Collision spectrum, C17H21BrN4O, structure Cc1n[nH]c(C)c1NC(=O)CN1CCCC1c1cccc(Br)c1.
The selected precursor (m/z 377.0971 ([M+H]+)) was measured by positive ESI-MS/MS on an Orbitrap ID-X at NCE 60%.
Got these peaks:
56.0493  3 C3H6N+, 68.0492  16 C4H6N+, 69.0570  15 C4H7N+, 95.0601  19 C5H7N2+, 112.0867  16 C5H10N3+, 115.0540  6 C9H7+, 124.0867  3 C6H10N3+, 128.0618  4 C10H8+, 129.0696  43 C10H9+, 130.0774  100 C10H10+, 142.0775  10 C11H10+, 168.9646  20 C7H6Br+, 208.9960  3 C10H10Br+, 238.0227  7 C11H13BrN+
